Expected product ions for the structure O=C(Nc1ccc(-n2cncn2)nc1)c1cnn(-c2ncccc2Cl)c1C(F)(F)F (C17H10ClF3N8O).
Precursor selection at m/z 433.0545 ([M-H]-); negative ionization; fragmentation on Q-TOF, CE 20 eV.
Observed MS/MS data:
**intense (above 30% of base peak)** 160.063 [C7H6N5-] 271.984 [C10H2ClF3N3O-] 433.054 [C17H9ClF3N8O-]
**moderate (5-30%)** 210.028 [C9H3F3N3-] 246.005 [C9H4ClF3N3-] 271.050 397.077 [C17H8F3N8O-]
**faint (below 5%)** 186.042 [C8H4N5O-]
CCS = 197.3
